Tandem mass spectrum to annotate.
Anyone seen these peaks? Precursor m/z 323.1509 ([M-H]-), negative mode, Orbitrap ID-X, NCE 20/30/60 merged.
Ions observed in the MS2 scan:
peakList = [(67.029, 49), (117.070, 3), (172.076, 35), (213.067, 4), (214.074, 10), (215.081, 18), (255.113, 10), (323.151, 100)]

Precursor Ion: C18H19N4O2-
Fragments: 255.113 C15H15N2O2-; 215.081 C12H11N2O2-; 214.074 C12H10N2O2-; 172.076 C11H10NO-; 67.029 C3H3N2-
Formula: C18H20N4O2
Rdbe: 11
Groups: amide; benzene ring; imidazole
Smiles: Cc1ccc(-c2cc(CC(=O)NCCCn3ccnc3)no2)cc1
